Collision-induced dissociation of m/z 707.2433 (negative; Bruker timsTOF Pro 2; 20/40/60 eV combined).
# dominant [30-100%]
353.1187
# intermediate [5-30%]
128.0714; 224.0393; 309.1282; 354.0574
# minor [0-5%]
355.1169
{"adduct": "[2M-H]-", "neutral_mass": "354.1249", "formula": "C16H22N2O5S", "fragments": "224.0393 C10H10NO3S-; 128.0714 C6H10NO2-", "smiles": "CNS(=O)(=O)c1ccc(CCC(=O)N2CCCC(C(=O)O)C2)cc1", "name": "1-{3-[4-(methylsulfamoyl)phenyl]propanoyl}piperidine-3-carboxylic acid"}
